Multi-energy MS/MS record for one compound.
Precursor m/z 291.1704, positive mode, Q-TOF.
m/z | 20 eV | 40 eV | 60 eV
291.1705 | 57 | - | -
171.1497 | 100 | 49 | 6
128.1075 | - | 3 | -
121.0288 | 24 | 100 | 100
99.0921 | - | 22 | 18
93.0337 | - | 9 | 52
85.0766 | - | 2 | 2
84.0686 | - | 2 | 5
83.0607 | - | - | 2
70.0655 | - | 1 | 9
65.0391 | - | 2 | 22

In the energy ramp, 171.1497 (C9H19N2O+) starts as the base peak and 121.0288 (C7H5O2+) ends as it.
Adduct	[M+H]+
Fragments	171.1497 C9H19N2O+, 121.0288 C7H5O2+, 99.0921 C5H11N2+, 93.0337 C6H5O+, 65.0391 C5H5+
Formula	C16H22N2O3
Smiles	O=C(c1ccccc1O)N1CCN(CC2CCOC2)CC1
